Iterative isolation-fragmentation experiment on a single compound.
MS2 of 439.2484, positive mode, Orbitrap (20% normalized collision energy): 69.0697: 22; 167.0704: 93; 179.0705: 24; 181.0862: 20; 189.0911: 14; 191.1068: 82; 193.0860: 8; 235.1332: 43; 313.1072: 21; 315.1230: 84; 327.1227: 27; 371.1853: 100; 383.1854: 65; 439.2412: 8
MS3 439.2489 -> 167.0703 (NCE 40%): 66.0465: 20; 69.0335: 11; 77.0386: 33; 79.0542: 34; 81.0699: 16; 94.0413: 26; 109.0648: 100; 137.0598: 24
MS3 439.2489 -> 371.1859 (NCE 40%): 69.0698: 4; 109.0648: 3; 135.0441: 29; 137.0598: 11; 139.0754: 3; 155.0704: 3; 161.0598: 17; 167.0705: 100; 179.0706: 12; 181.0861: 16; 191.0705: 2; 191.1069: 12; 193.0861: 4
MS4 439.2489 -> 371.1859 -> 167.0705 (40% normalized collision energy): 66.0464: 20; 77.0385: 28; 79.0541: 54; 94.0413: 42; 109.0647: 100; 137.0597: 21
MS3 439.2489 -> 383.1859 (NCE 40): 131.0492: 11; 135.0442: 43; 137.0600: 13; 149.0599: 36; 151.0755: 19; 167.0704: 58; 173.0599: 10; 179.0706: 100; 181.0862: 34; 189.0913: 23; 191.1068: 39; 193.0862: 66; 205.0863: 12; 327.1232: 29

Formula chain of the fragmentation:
C27H35O5+ -(C18H24O2)-> C9H11O3+
C27H35O5+ -(C5H8)-> C22H27O5+ -(C13H16O2)-> C9H11O3+
C27H35O5+ -(C4H8)-> C23H27O5+
1. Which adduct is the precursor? [M+H]+
2. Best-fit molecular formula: C27H34O5
3. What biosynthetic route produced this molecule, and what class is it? Shikimates and Phenylpropanoids; Isoflavonoids; Isoflavanones
4. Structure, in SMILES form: c1(O)c(C2COc3cc(OC)c(CC=C(C)C)c(OC)c3C2)ccc(O)c1CC=C(C)C
5. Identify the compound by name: Licorisoflavan A
